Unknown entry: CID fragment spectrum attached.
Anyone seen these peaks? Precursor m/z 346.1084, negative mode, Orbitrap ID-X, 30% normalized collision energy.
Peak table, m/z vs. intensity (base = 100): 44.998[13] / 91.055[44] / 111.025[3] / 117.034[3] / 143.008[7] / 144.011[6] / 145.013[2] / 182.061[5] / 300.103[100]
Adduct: [M+HCOO]-
Neutral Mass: 301.1103
Formula: C20H15NO2
Groups: amide; benzene ring; furan
Smiles: O=C(Cc1ccccc1)Nc1ccc2c(c1)oc1ccccc12
